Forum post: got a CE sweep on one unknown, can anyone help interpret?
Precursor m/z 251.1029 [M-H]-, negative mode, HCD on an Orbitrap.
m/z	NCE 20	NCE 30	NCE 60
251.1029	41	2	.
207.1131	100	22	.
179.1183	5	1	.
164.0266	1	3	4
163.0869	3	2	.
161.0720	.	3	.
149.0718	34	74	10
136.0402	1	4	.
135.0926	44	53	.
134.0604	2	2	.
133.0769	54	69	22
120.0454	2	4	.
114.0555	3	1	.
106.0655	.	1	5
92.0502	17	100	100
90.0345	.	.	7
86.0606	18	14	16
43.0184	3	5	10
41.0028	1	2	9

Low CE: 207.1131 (C11H15N2O2-) most intense. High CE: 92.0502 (C6H6N-) most intense.
{"fragments": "207.1131 C11H15N2O2-, 149.0718 C8H9N2O-, 135.0926 C8H11N2-, 133.0769 C8H9N2-, 92.0502 C6H6N-, 86.0606 C4H8NO-, 43.0184 C2H3O-", "formula": "C12H16N2O4", "smiles": "Cc1nc(C(=O)N(C)CC(C)O)ccc1C(=O)O"}
